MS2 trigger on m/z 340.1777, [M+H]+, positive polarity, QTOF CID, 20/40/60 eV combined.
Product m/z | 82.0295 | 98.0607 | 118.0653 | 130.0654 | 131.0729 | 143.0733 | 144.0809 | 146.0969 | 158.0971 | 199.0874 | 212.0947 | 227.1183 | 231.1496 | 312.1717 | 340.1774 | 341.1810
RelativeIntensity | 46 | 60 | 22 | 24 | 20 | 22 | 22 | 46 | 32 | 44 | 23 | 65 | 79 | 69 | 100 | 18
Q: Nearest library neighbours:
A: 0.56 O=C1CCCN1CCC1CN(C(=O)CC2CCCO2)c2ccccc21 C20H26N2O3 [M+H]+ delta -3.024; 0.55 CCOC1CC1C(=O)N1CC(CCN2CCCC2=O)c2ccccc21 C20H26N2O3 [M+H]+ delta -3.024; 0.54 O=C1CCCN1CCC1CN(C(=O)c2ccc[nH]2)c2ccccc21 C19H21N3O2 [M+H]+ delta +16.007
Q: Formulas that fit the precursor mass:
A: C18H21N5O2 (+2.6 ppm), C23H21N3 (-9.2 ppm), C11H26N5O5P (+9.6 ppm); 33 CHNOPSFCl formulas within 10 ppm
Q: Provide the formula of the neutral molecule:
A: C18H21N5O2
Q: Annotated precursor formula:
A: C18H22N5O2+
Q: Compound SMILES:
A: Cn1nncc1C(=O)N1CC(CCN2CCCC2=O)c2ccccc21
